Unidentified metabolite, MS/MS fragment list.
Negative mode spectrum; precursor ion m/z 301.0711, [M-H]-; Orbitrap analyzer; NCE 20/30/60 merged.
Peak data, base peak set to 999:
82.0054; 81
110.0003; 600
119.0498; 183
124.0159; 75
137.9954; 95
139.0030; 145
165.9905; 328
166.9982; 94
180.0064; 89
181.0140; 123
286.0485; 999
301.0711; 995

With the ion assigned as [M-H]-, the free molecule has mass 301.0711 + 1.0073 = 302.0784.
There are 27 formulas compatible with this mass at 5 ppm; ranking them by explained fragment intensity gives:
C14H16F2O3S -1.5 ppm, 100%
C16H14O6 -2.2 ppm, 100%
C9H14N6O4S -4.5 ppm, 100%
C7H16F2N6OS2 -3.7 ppm, 97%
C8H16ClFN4O5 -3.1 ppm, 81%
Coverage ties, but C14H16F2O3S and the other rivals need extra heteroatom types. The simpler C16H14O6 is right (-2.2 ppm; RDBE 10).
Top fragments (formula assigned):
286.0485 C15H10O6-, loss of a methyl radical (CH3)
181.0140 C8H5O5-, loss of C8H8O
165.9905 C7H2O5-, loss of C9H11O
139.0030 C6H3O4-, loss of C10H10O2
137.9954 C6H2O4-, loss of C10H11O2
119.0498 C8H7O-, loss of C8H6O5
110.0003 C5H2O3-, loss of C11H11O3
Annotation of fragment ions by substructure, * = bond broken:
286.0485 *Oc1c(O)cc2c(c1O)C(=O)CC(c1ccc(O)cc1)O2
181.0140 *Oc1cc(O)c(OC)c(O)c1C(*)=O
119.0498 *CC(*)c1ccc(O)cc1
NPClassifier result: Shikimates and Phenylpropanoids; Flavonoids
Matched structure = 6-Methoxynaringenin, C16H14O6, COc1c(O)cc2c(c1O)C(=O)CC(c1ccc(O)cc1)O2
